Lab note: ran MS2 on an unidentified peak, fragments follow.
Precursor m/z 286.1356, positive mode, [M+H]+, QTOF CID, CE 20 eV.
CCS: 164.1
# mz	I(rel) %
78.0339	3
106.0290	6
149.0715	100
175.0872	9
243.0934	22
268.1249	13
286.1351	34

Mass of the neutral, [M+H]+ basis: 286.1356 - 1.0073 = 285.1283 Da
At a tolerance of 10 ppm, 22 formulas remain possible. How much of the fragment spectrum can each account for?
C8H18ClF2N7 +1.0 ppm, 86%
C13H17F2N3O2 -2.0 ppm, 77%
C16H16FN3O +2.0 ppm, 100%
C11H19N5O2S +8.3 ppm, 77%
C8H18ClF2N7 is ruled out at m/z 268.1249, a fragment that C16H16FN3O explains as C16H15FN3+.
Fragment-based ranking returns C16H16FN3O; error = +2.0 ppm, RDBE = 10.
Interpretation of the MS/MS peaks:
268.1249 C16H15FN3+, loss of water (H2O)
243.0934 C14H12FN2O+, loss of C2H5N
175.0872 C10H11N2O+, loss of C6H6FN
149.0715 C8H9N2O+, loss of C8H8FN
106.0290 C6H4NO+, loss of C10H13FN2
Likely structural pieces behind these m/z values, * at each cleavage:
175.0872 *CCN(CC*)C(=O)c1ccccn1
106.0290 *C(=O)c1ccccn1
We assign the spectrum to 1-(4-fluorophenyl)-4-(pyridine-2-carbonyl)piperazine, formula C16H16FN3O, SMILES O=C(c1ccccn1)N1CCN(c2ccc(F)cc2)CC1.
